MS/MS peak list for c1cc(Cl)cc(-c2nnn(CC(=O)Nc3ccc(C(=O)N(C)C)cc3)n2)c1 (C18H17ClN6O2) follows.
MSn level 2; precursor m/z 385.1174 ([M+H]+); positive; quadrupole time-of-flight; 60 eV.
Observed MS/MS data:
```
146.0238, 100
72.0445, 65
134.0969, 52
90.0339, 42
116.0494, 39
144.0444, 36
138.0103, 33
135.0926, 32
119.0373, 29
118.0288, 20
110.9995, 18
120.0440, 16
118.0412, 15
91.0543, 14
105.0697, 12
89.0385, 12
103.0175, 12
90.0460, 11
92.0495, 11
```
Collision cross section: 193.2
